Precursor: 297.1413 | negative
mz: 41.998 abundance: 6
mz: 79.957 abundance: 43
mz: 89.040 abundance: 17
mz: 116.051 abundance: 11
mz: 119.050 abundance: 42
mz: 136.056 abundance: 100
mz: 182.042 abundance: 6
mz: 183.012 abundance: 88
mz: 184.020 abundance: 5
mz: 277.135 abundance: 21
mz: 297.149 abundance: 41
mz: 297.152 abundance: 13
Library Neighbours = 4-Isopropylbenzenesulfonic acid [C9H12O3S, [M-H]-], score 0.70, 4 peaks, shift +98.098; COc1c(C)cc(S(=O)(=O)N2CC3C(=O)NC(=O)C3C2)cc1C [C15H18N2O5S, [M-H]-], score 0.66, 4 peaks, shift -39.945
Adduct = [M-H]-
Neutral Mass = 298.1493
Formula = C15H20F2N2O2
Precursor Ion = C15H19F2N2O2-
Groups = urea; benzene ring
Smiles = CC1(C)OCCC1NC(=O)NCc1ccc(C(F)F)cc1
Instrument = Orbitrap ID-X, MSn scans merged into one pseudo-MS2
Collision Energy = stepped or merged NCE 20/40/45/60
